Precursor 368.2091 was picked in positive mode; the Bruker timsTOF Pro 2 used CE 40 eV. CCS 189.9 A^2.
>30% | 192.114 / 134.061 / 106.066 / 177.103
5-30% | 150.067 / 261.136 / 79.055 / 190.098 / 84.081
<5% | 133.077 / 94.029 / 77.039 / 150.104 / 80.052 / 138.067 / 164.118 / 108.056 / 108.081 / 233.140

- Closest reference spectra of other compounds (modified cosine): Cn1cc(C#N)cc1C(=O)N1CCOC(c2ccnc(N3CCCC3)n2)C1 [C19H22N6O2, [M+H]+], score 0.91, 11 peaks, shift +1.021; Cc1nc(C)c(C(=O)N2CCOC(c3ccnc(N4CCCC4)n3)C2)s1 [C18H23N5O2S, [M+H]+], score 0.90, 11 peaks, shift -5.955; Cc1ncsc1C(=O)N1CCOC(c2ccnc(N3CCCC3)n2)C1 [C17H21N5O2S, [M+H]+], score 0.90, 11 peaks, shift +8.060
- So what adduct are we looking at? [M+H]+
- Anyone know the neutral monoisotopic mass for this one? 367.2008
- Formula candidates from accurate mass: C20H25N5O2 (+2.7 ppm), C17H35ClNO3P (-6.8 ppm), C15H23F2N9 (-7.1 ppm); 34 CHNOPSFCl formulas within 10 ppm
- Which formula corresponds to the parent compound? C20H25N5O2
- What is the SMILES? O=C(c1cccn1C1CC1)N1CCOC(c2ccnc(N3CCCC3)n2)C1
